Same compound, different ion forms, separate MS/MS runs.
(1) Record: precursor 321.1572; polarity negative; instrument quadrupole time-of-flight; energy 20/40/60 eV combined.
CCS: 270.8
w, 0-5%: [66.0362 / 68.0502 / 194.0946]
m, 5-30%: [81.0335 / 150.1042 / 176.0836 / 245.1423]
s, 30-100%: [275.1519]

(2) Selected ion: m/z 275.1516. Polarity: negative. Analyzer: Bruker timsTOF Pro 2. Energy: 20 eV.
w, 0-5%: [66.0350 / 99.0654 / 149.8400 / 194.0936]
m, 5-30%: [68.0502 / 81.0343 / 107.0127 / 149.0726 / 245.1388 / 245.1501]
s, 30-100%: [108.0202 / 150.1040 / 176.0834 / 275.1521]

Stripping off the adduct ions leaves 276.1590 from 321.1572 as [M+HCOO]-; 276.1589 from 275.1516 as [M-H]-.
{"formula": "C14H20N4O2", "fragments": "from the [M+HCOO]- precursor, 275.1519 C14H19N4O2-; 245.1423 C13H17N4O-; 176.0836 C9H10N3O-; 150.1042 C8H12N3-; 81.0335 C5H5O-", "smiles": "CC(C1CC1)n1cc(NC(=O)NC2C3COCC32)cn1"}
